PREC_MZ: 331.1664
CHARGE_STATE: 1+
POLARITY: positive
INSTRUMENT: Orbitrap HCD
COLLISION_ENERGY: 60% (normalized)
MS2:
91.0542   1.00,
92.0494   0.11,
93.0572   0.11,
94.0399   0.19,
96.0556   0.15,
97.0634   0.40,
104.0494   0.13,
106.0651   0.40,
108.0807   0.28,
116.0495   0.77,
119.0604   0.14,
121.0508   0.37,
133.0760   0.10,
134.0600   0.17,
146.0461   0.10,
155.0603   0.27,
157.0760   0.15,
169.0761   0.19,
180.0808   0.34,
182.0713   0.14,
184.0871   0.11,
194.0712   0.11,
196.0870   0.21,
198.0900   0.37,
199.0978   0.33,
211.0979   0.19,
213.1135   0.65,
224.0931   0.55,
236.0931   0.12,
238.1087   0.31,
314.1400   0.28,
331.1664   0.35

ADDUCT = [M+H]+
NEUTRAL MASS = 330.1593
PRECURSOR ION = C19H19N6+
FRAGMENTS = 314.1400 C19H16N5+, 238.1087 C13H12N5+, 236.0931 C13H10N5+, 224.0931 C12H10N5+, 108.0807 C7H10N+, 106.0651 C7H8N+, 104.0494 C7H6N+, 91.0542 C7H7+
NEUTRAL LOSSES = H3N (ammonia) to 314.1400
FORMULA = C19H18N6
RDBE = 14
GROUPS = aniline nitrogen; benzene ring; pyrazole; pyrimidine
SMILES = Cc1ccccc1Nc1nc(Nc2ccccc2)nc2c1cnn2C
